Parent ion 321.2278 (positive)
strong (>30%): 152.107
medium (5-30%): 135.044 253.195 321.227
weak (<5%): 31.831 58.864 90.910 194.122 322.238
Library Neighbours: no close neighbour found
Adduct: [M+H]+
Candidate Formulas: C17H36OS2 (-0.7 ppm), C16H32O6 (+2.0 ppm), C17H28N4O2 (-2.2 ppm); 13 CHNOPSFCl formulas within 10 ppm
Formula: C17H28N4O2
Smiles: c1ccnn1CCC(=O)N(C)C1CCCC1N1CCC(OC)C1
Instrument: Bruker timsTOF Pro 2
Collision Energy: 20 eV
Ccs: 265.1
